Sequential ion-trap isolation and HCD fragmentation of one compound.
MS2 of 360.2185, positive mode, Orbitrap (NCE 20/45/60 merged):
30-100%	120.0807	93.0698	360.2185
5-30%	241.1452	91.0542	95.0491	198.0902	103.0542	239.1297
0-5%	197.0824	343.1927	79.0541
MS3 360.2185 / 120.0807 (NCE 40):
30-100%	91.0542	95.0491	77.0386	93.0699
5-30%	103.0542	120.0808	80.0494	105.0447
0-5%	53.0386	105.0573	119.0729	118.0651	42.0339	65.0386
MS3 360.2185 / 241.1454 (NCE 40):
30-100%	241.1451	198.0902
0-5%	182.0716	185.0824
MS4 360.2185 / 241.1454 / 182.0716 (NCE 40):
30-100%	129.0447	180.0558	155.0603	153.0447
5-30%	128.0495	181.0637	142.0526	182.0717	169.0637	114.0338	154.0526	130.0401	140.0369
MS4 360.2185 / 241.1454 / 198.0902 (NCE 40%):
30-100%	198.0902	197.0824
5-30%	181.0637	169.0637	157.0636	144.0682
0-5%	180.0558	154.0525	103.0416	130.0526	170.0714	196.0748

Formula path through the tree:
C22H26N5+, minus C14H16N4 gives C8H10N+
C22H26N5+, minus C8H9N gives C14H17N4+, minus C3H9N gives C11H8N3+
C22H26N5+, minus C8H9N gives C14H17N4+, minus C3H7 gives C11H10N4+
ADDUCT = [M+H]+
FORMULA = C22H25N5
SMILES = CCCCc1nc2c(N)nc3ccccc3c2n1Cc1ccc(CN)cc1
NAME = TLR7/8 agonist 1
